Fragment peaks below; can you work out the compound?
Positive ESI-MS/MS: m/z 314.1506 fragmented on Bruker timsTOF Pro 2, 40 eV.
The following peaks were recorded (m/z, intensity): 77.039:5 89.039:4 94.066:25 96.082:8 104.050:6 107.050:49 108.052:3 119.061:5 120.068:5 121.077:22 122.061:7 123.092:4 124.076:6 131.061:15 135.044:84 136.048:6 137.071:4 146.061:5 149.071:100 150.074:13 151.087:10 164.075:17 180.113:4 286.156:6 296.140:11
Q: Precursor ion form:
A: [M+H]+
Q: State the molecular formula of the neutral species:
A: C17H19N3O3
Q: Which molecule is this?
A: 4-({N-methyl-1-[4-(propan-2-yl)pyrimidin-5-yl]formamido}methyl)benzoic acid
Q: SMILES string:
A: CC(C)c1ncncc1C(=O)N(C)Cc1ccc(C(=O)O)cc1
